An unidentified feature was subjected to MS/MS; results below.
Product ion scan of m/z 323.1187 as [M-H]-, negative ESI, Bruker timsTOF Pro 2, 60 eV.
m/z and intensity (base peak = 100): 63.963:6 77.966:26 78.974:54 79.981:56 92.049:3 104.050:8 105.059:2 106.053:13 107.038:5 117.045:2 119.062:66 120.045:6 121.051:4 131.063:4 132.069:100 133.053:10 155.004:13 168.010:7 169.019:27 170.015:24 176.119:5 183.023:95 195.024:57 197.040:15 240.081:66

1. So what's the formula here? C14H20N4O3S
2. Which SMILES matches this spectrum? NS(=O)(=O)c1ccc(N2CCN(C(=O)NC3CC3)CC2)cc1
3. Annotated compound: N-cyclopropyl-4-(4-sulfamoylphenyl)piperazine-1-carboxamide
